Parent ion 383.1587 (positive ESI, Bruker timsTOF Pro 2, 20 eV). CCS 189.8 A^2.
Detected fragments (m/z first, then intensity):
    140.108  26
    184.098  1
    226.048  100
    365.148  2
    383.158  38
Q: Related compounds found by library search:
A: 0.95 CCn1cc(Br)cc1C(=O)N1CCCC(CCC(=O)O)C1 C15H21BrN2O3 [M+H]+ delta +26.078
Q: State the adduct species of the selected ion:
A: [M+H]+
Q: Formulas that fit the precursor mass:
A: C14H19FN8O4 (+0.2 ppm), C19H21F3N2O3 (+2.6 ppm), C17H21ClF2N6 (+7.8 ppm), C18H27N2O3PS (+9.0 ppm), C9H25ClF2N8O2S (+9.5 ppm); 108 CHNOPSFCl formulas within 10 ppm
Q: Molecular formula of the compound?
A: C19H21F3N2O3
Q: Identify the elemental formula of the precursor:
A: C19H22F3N2O3+
Q: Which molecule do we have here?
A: 3-{1-[1-methyl-5-(trifluoromethyl)-1H-indole-2-carbonyl]piperidin-2-yl}propanoic acid
Q: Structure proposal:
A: Cn1c(C(=O)N2CCCCC2CCC(=O)O)cc2cc(C(F)(F)F)ccc21
